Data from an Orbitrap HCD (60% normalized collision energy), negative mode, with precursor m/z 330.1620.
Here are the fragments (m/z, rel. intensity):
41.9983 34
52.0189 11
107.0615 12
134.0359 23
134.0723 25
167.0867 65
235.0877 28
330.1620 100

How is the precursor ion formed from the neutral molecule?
[M-H]-
Q: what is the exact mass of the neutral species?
331.1685
Annotated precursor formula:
C21H20N3O-
What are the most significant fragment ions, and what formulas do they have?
235.0877 C15H11N2O-; 167.0867 C13H11-; 134.0723 C7H8N3-; 134.0359 C6H4N3O-; 107.0615 C6H7N2-; 41.9983 CNO-
Identify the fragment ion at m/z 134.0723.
C7H8N3-
Seeing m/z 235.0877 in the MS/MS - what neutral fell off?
C6H9N
List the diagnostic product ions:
41.9983 = cyanate
Elemental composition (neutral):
C21H21N3O
What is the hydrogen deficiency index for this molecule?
13
Which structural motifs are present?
amide; benzene ring; pyrazole
Any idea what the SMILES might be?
Cn1nc2c(c1NC(=O)c1ccc(Cc3ccccc3)cc1)CCC2
